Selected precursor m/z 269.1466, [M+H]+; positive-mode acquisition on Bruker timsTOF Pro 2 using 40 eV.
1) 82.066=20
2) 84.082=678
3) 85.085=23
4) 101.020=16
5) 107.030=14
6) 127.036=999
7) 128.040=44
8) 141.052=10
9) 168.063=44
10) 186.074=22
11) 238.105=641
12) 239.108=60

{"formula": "C14H18F2N2O", "fragments": "238.105 C13H14F2NO+; 127.036 C7H5F2+; 84.082 C5H10N+", "smiles": "O=C(Cc1cc(F)ccc1F)N1CCCC1CNC", "name": "2-(2,5-difluorophenyl)-1-{2-[(methylamino)methyl]pyrrolidin-1-yl}ethan-1-one"}
